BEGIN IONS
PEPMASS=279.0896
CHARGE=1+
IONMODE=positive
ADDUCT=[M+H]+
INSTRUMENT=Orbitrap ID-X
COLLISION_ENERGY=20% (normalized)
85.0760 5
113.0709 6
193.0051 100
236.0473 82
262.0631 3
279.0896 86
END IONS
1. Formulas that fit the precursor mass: C14H15ClN2O2 (+0.4 ppm), C9H12F2N4O4 (-1.2 ppm), C7H15ClN8S (-2.0 ppm), C8H16F2O8 (+3.6 ppm), C11H16ClFN2O3 (-3.7 ppm); 17 CHNOPSFCl formulas within 5 ppm
2. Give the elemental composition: C14H15ClN2O2
3. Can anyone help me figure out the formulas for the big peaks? 236.0473 C12H11ClNO2+, 193.0051 C10H6ClO2+, 113.0709 C5H9N2O+, 85.0760 C4H9N2+
4. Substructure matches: amide, secondary amine, benzene ring, piperazine, furan, aryl chloride
5. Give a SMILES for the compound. Cc1c(C(=O)N2CCNCC2)oc2c(Cl)cccc12
